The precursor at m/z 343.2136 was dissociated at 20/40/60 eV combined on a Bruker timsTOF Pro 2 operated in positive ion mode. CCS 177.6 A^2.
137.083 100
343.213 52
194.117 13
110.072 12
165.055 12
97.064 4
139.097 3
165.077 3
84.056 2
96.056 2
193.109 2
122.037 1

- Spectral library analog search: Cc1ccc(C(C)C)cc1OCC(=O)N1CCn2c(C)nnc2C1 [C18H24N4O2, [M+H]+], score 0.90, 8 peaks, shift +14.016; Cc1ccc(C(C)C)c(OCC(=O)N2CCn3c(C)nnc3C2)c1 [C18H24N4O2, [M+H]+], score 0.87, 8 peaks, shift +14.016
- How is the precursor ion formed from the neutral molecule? [M+H]+
- Uncharged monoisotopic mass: 342.2056
- Formula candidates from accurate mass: C19H26N4O2 (+2.2 ppm), C11H30N6O4S (+4.1 ppm), C13H31ClN4O4 (+8.6 ppm); 33 CHNOPSFCl formulas within 10 ppm
- Formula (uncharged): C19H26N4O2
- What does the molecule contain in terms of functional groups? amide; benzene ring
- Suggested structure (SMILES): Cc1ccc(C(C)C)cc1OC(C)C(=O)N1CCn2c(C)nnc2C1
- Proper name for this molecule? 2-[2-methyl-5-(propan-2-yl)phenoxy]-1-{3-methyl-5H,6H,7H,8H-[1,2,4]triazolo[4,3-a]pyrazin-7-yl}propan-1-one
